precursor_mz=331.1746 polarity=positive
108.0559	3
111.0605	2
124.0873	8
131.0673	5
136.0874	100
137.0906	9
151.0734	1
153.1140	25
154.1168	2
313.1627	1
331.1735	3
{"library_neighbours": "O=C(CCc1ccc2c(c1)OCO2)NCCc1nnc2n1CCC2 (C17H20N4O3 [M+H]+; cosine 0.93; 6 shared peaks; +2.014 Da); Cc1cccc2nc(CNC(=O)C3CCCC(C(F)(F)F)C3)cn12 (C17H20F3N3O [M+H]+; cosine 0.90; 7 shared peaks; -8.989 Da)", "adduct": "[M+H]+", "formula": "C15H21F3N4O", "fragments": "153.1140 C7H13N4+; 136.0874 C7H10N3+; 124.0873 C6H10N3+", "smiles": "O=C(NCCc1nnc2n1CCC2)C1CCCCC1C(F)(F)F", "instrument": "Bruker timsTOF Pro 2", "collision_energy": "40 eV", "ccs": "172.5"}
